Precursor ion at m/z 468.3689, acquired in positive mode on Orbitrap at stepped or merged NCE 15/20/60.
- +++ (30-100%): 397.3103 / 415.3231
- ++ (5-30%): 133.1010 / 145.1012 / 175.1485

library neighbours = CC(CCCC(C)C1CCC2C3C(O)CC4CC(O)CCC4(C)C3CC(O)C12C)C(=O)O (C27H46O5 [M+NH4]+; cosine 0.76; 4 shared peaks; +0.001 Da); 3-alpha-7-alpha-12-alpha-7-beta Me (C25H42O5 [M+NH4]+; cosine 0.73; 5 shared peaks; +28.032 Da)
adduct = [M+NH4]+
formula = C27H46O5
smiles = C1CC(O)CC2C(CC)C(O)C3C(CC(O)C4(C)C(C(C)CC(C)C(=O)O)CCC34)C12C
